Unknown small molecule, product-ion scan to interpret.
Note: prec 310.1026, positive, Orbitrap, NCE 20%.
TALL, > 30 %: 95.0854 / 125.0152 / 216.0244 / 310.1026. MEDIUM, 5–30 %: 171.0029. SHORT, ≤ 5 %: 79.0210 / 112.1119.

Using [M+H]+, the arithmetic 310.1026 - 1.0073 gives 309.0953 Da for M.
Of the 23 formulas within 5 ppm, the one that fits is C16H20ClNOS (-0.3 ppm, RDBE 7).
Diagnostic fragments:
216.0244 C9H11ClNOS+, loss of C7H10
171.0029 C8H8ClS+, loss of C8H13NO
125.0152 C7H6Cl+, loss of C9H15NOS; chlorobenzyl
112.1119 C7H14N+, loss of C9H7ClOS
95.0854 C7H11+, loss of C9H10ClNOS
Which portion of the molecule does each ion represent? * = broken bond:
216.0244 *NC(=O)CSCc1ccccc1Cl
171.0029 *CSCc1ccccc1Cl
125.0152 *Cc1ccccc1Cl
112.1119 *NC1CC2CCC1C2
The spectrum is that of N-bicyclo[2.2.1]hept-2-yl-2-[(2-chlorobenzyl)sulfanyl]acetamide, C16H20ClNOS, SMILES C1C2CCC(C2)C1NC(=O)CSCc1ccccc1Cl.
